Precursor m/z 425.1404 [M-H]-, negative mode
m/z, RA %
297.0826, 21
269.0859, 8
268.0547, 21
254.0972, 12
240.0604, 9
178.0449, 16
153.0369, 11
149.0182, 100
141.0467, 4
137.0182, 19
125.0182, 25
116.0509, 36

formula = C20H22N6O3S
fragments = 297.0826 C15H13N4OS-, 149.0182 C7H5N2S-, 125.0182 C5H5N2S-
smiles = CC(C)(C)OC(=O)N1CCc2nc(NC(=O)c3cn(-c4ccccc4)nn3)sc2C1
instrument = Bruker timsTOF Pro 2
collision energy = 40 eV
ccs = 221.2
